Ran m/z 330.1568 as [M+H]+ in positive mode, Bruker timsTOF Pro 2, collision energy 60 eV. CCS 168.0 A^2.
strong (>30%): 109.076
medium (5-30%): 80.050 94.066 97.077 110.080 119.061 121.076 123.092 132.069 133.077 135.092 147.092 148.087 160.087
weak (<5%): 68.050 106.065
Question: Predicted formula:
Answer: C16H19N5O3
Question: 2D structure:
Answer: Cc1nn(C)cc1C1OCCC1NCc1nc(-c2ccco2)no1
